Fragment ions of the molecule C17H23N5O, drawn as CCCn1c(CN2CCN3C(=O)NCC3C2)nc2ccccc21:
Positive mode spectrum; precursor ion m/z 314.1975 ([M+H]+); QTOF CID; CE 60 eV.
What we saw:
m/z	Rel. Int.	ion
69.045	0.12	C3H5N2+
70.065	0.09	C4H8N+
83.061	0.16	C4H7N2+
92.050	0.14	C6H6N+
97.077	0.10	C5H9N2+
98.084	0.06	C5H10N2+
111.056	1.00	C5H7N2O+
117.058	0.10
119.061	0.12	C7H7N2+
131.061	0.23	C8H7N2+
132.069	0.31	C8H8N2+
133.076	0.25	C8H9N2+
145.077	0.34	C9H9N2+
157.077	0.13	C10H9N2+
158.084	0.15	C10H10N2+
173.108	0.15	C11H13N2+
Ion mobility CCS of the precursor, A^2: 172.1
